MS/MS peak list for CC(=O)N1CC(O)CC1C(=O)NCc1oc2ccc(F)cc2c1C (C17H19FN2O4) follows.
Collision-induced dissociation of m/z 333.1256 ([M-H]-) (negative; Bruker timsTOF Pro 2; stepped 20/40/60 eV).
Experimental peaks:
30-100% | 291.1160 [C15H16FN2O3-]	333.1266 [C17H18FN2O4-]
5-30% | 129.0672 [C5H9N2O2-]	151.0565 [C9H8FO-]	153.0672 [C7H9N2O2-]	178.0679 [C10H9FNO-]	190.0680 [C11H9FNO-]	273.1048 [C15H14FN2O2-]
